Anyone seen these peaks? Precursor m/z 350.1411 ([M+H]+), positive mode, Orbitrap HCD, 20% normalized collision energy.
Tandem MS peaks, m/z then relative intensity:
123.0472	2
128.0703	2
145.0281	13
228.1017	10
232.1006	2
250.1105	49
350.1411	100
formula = C18H23NO4S
smiles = CC(C)CS(=O)(=O)C1CCCN(C(=O)c2cc3ccccc3o2)C1
name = 1-(1-benzofuran-2-carbonyl)-3-(2-methylpropanesulfonyl)piperidine
